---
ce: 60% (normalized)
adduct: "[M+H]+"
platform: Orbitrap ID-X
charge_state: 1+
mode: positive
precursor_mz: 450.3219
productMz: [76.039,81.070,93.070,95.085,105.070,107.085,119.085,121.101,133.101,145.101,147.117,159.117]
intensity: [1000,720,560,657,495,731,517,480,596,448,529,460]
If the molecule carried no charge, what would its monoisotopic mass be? 449.3141. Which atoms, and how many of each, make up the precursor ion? C26H44NO5+. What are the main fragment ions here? 133.101 C10H13+; 107.085 C8H11+; 95.085 C7H11+; 81.070 C6H9+; 76.039 C2H6NO2+. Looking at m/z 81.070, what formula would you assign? C6H9+. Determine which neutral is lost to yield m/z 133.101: C16H31NO5. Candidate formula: C26H43NO5. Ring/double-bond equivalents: 6. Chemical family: Bile acids, alcohols and derivatives. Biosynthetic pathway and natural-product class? Terpenoids > Steroids. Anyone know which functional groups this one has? carboxylic acid, amide, alcohol, steroid-type tetracycle. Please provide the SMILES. CC(CCC(=O)NCC(=O)O)C1CCC2C3C(O)CC4CC(O)CCC4(C)C3CCC12C. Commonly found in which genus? Homo.
